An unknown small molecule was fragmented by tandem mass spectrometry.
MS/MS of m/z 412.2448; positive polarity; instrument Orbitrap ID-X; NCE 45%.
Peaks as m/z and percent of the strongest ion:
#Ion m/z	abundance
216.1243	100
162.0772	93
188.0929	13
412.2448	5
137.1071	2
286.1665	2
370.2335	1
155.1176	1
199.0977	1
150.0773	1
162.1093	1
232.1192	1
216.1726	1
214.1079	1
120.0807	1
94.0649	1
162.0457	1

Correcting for [M+H]+, the parent compound comes out at 412.2448 - 1.0073 = 411.2375 Da.
Formula: C21H29N7O2, -1.8 ppm, RDBE 11 (one of 29 candidates at 5 ppm).
Main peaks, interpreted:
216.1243 C11H14N5+, loss of C10H16N2O2
188.0929 C9H10N5+, loss of C12H20N2O2
162.0772 C7H8N5+, loss of C14H22N2O2
On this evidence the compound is 1-[4-(4-{[1-(9-methyl-9H-purin-6-yl)piperidin-4-yl]oxy}but-2-yn-1-yl)piperazin-1-yl]ethan-1-one (C21H29N7O2), SMILES CC(=O)N1CCN(CC#CCOC2CCN(c3ncnc4c3ncn4C)CC2)CC1.
